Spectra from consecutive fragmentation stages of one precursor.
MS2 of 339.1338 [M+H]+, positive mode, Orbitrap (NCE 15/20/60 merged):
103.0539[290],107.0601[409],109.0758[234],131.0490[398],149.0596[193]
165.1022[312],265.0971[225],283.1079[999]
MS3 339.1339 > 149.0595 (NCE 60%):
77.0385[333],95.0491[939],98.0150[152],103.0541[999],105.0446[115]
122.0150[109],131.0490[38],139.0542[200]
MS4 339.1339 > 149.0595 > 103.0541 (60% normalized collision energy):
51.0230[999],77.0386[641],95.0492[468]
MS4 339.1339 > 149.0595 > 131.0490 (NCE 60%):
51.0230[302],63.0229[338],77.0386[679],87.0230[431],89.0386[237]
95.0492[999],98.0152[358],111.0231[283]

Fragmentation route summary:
C19H19N2O4+ -(C10H10N2O2)-> C9H9O2+ -(CH2O2)-> C8H7+
C19H19N2O4+ -(C10H10N2O2)-> C9H9O2+ -(H2O)-> C9H7O+
MolecularFormula: C19H18N2O4. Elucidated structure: CCC(=O)Nc1ccc(NC(=O)CC2OC(=O)c3ccccc32)cc1.
